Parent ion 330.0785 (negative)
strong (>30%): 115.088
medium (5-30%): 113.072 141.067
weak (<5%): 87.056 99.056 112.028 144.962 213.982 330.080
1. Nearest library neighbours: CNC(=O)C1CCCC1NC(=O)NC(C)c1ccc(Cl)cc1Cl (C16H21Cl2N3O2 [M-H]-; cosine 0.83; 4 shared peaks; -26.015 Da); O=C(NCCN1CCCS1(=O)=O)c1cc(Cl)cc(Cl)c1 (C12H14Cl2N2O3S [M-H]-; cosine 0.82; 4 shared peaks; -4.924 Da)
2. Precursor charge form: [M-H]-
3. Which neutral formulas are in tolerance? C17H14FNO5 (+0.5 ppm), C14H19Cl2N3O2 (+1.0 ppm), C9H21N3O6S2 (-4.2 ppm), C15H14ClN5O2 (+6.6 ppm); 73 CHNOPSFCl formulas within 10 ppm
4. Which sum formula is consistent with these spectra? C14H19Cl2N3O2
5. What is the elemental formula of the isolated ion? C14H18Cl2N3O2-
6. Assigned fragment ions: 141.067 C6H9N2O2-; 115.088 C5H11N2O-; 113.072 C5H9N2O-
7. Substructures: amide, urea, benzene ring, aryl chloride
8. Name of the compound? 2-({[1-(3,4-dichlorophenyl)ethyl]carbamoyl}(ethyl)amino)-N-methylacetamide
9. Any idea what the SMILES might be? CCN(CC(=O)NC)C(=O)NC(C)c1ccc(Cl)c(Cl)c1
10. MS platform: Bruker timsTOF Pro 2
11. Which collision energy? stepped 20/40/60 eV
12. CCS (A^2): 176.8
